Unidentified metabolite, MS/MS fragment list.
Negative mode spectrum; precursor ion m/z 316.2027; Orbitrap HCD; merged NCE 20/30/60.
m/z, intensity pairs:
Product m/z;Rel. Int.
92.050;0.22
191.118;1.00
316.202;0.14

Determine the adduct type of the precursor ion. [M-H]-
Peak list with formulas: 191.118 C11H15N2O-; 92.050 C6H6N-
State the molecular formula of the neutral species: C18H27N3O2
Anyone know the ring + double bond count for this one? 7
Propose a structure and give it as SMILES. CCCCNC(=O)c1cccc(NC(=O)NC2CCCCC2)c1
State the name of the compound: N-butyl-3-{[(cyclohexylamino)carbonyl]amino}benzamide
